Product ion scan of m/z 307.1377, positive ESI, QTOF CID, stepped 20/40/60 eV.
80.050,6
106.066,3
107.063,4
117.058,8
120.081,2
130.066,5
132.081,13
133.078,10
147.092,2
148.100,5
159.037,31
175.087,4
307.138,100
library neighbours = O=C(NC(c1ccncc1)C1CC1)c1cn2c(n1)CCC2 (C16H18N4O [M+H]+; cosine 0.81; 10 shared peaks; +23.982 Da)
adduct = [M+H]+
candidate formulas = C15H16F2N4O (+3.9 ppm), C17H22O3S (+4.8 ppm), C9H18N6O6 (+5.4 ppm), C11H22ClF3N2O2 (-5.8 ppm); 33 CHNOPSFCl formulas within 10 ppm
formula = C15H16F2N4O
rdbe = 9
smiles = Cn1nc(C(=O)NC(c2ccncc2)C2CC2)cc1C(F)F
